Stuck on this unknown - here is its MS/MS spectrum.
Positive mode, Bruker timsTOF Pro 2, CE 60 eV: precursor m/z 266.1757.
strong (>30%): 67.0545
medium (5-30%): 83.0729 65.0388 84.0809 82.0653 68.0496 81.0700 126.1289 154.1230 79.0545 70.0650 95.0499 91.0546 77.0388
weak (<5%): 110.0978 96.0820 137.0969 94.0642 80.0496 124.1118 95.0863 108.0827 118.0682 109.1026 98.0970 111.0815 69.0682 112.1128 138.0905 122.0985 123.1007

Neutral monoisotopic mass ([M+H]+): 266.1757 - 1.0073 = 265.1684 Da
Q: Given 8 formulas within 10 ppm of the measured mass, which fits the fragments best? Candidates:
C8H23N7OS -0.2 ppm, 78%
C15H23NO3 +2.4 ppm, 97%
C9H24N5O2P +6.3 ppm, 78%
C13H20FN5 -7.0 ppm, 97%
C8H20FN7O2 +8.2 ppm, 81%
C15H23NO3 and C13H20FN5 explain the fragments about equally well. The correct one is C15H23NO3 (+2.4 ppm, RDBE 5).
Product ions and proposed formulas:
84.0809 C5H10N+, loss of C10H14O3; tetrahydropyridinium (piperidine type)
83.0729 C5H9N+, loss of C10H15O3
82.0653 C5H8N+, loss of C10H16O3
67.0545 C5H7+, loss of C10H17NO3
65.0388 C5H5+, loss of C10H19NO3
Correct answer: CC(C)(C(=O)O)C1CCCN(C(=O)C2CC=CC2)C1 with formula C15H23NO3
